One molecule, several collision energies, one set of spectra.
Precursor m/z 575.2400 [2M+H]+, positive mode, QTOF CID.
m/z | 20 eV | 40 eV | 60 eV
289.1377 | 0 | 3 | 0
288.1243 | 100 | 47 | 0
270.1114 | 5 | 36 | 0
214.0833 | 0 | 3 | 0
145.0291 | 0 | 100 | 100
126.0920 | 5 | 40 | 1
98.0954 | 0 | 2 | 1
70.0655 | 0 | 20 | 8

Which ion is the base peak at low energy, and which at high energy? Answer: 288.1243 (C16H18NO4+) and 145.0291 (C9H5O2+), respectively.
Which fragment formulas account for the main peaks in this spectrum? 288.1243 C16H18NO4+; 270.1114 C16H16NO3+; 145.0291 C9H5O2+; 126.0920 C7H12NO+; 70.0655 C4H8N+. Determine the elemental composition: C16H17NO4. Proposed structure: CC(CN(C(=O)c1coc2ccccc12)C1CC1)C(=O)O.
